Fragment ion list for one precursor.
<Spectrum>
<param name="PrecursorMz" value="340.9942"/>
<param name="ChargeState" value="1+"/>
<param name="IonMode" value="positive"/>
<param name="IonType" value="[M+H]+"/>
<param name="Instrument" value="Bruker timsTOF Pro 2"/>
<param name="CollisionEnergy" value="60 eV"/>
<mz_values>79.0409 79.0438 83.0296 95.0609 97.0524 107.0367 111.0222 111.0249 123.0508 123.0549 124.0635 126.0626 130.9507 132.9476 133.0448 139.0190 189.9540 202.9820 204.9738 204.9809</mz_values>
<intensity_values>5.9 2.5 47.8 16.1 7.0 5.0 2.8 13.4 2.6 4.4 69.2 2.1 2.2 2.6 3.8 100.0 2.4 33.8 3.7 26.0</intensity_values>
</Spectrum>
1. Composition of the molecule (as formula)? C13H10BrFN2O3
2. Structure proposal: Cn1cc(Br)c(=O)c(NC(=O)c2ccc(O)cc2F)c1
